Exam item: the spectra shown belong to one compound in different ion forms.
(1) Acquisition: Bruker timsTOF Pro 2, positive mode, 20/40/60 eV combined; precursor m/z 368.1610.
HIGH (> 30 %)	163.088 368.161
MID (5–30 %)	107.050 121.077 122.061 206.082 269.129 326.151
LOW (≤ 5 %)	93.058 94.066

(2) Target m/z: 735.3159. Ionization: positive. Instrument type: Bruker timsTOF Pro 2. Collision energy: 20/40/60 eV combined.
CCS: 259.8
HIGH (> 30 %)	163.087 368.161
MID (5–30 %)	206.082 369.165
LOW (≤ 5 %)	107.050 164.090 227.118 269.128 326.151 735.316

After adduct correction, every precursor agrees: 367.1537 from 368.1610 as [M+H]+, 367.1543 from 735.3159 as [2M+H]+.
Determine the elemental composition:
C20H21N3O4
Write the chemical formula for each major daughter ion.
from the [M+H]+ precursor, 206.082 C11H12NO3+, 163.088 C9H11N2O+, 122.061 C7H8NO+, 121.077 C7H9N2+, 107.050 C7H7O+
Annotated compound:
1-(4-acetamidophenyl)-N-[(3-hydroxyphenyl)methyl]-5-oxopyrrolidine-3-carboxamide
Predicted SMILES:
CC(=O)Nc1ccc(N2CC(C(=O)NCc3cccc(O)c3)CC2=O)cc1
